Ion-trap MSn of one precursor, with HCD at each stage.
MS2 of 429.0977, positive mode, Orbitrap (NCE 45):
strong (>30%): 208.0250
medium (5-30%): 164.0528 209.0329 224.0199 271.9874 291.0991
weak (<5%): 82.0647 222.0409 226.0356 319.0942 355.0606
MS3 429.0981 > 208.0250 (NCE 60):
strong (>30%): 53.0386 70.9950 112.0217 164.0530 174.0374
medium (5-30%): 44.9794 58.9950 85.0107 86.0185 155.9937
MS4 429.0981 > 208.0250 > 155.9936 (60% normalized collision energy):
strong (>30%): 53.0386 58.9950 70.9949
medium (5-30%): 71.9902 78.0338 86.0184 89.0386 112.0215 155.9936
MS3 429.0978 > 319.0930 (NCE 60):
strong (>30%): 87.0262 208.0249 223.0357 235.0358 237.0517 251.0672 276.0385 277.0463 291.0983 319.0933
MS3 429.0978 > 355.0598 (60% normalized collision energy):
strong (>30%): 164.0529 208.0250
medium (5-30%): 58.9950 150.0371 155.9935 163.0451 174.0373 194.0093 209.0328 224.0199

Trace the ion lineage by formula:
C18H25N2O4S3+ -(C8H15NO4S)-> C10H10NS2+ -(C4H4)-> C6H6NS2+
C18H25N2O4S3+ -(C3H6O2)-> C15H19N2O2S3+
1. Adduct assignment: [M+H]+
2. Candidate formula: C18H24N2O4S3
3. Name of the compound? ETHYL 1-{[5-(4,5-DIMETHYL-1,3-THIAZOL-2-YL)-2-METHYLTHIOPHEN-3-YL]SULFONYL}PIPERIDINE-3-CARBOXYLATE
4. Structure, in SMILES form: CCOC(=O)C1CCCN(S(=O)(=O)c2cc(-c3nc(C)c(C)s3)sc2C)C1
